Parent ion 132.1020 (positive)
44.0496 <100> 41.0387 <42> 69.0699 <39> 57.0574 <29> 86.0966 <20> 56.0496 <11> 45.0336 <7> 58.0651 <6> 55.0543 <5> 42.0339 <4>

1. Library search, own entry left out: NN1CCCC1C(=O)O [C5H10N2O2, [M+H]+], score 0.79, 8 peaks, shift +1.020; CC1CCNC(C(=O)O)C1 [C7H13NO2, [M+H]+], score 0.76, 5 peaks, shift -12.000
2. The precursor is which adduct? [M+H]+
3. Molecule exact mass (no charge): 131.0946
4. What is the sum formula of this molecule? C6H13NO2
5. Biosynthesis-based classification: Amino acids and Peptides / Small peptides
6. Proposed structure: CCC(C)C(N)C(=O)O
7. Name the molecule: D-Isoleucine
8. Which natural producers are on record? Caenorhabditis elegans, Homo sapiens, Escherichia coli and 16 more
9. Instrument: Orbitrap ID-X
10. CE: 60% (normalized)
